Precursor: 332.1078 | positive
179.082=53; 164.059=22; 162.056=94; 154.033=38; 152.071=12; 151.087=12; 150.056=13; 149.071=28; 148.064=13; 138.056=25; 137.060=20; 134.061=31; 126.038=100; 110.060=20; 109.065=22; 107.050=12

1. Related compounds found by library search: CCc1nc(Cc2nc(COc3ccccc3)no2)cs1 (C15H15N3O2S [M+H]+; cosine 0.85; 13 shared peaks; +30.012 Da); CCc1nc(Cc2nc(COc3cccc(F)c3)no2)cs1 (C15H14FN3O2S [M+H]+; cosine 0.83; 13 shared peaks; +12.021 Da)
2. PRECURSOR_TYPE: [M+H]+
3. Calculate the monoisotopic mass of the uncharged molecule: 331.0991
4. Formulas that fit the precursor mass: C13H24ClF2NS2 (-0.5 ppm), C16H17N3O3S (+4.4 ppm), C12H21Cl2F2N3O (-7.4 ppm); 67 CHNOPSFCl formulas within 10 ppm
5. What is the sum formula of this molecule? C16H17N3O3S
6. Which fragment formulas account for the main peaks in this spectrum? 179.082 C9H11N2O2+; 164.059 C8H8N2O2+; 149.071 C8H9N2O+; 126.038 C6H8NS+; 109.065 C7H9O+
7. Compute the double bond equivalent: 10
8. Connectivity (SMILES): c1(OC)ccc(OCc2noc(Cc3csc(CC)n3)n2)cc1
9. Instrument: Bruker timsTOF Pro 2
10. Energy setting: 40 eV
11. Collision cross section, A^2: 171.9
